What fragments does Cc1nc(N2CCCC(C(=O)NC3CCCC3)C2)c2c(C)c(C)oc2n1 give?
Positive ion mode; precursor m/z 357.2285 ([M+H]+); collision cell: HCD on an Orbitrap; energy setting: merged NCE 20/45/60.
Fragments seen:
67.0539 15 C5H7+ | 94.0648 13 C6H8N+ | 112.0754 20 C6H10NO+ | 161.0708 8 C9H9N2O+ | 179.0814 26 | 180.1380 14 C11H18NO+ | 190.0974 7 C10H12N3O+ | 216.1133 10 C12H14N3O+ | 244.1443 22 C14H18N3O+ | 271.1553 23 C15H19N4O+ | 272.1391 58 C15H18N3O2+ | 357.2283 100 C20H29N4O2+
